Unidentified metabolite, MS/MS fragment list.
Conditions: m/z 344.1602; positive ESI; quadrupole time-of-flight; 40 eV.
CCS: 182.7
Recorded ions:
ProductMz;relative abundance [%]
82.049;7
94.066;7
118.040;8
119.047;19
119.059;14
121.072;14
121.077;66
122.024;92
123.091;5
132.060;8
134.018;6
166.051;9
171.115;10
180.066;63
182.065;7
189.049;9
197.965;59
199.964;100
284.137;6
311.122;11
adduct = [M+H]+
neutral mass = 343.1532
precursor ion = C18H22N3O4+
fragments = 284.137 C16H18N3O2+, 180.066 C9H10NO3+, 166.051 C8H8NO3+, 122.024 C6H4NO2+, 121.077 C7H9N2+, 119.059 C7H7N2+, 119.047 C8H7O+, 94.066 C6H8N+
formula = C18H21N3O4
groups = amide, methoxy, benzene ring, pyridine
smiles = COCCn1cc(C(=O)Nc2ccccc2N(C)C(C)=O)ccc1=O
